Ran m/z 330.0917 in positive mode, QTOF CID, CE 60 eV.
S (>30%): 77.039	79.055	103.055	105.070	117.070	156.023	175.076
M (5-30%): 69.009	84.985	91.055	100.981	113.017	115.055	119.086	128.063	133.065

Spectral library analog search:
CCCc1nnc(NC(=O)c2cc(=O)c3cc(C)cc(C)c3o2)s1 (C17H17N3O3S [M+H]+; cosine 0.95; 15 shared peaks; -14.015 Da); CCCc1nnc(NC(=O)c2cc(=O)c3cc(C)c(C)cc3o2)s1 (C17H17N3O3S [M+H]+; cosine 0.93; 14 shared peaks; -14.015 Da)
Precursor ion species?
[M+H]+
Proposed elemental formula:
C16H15N3O3S
Ion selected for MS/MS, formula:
C16H16N3O3S+
Interpreted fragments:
156.023 C5H6N3OS+, 117.070 C9H9+, 77.039 C6H5+
Proposed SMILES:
CCc1nnc(NC(=O)c2cc(=O)c3cc(C)cc(C)c3o2)s1
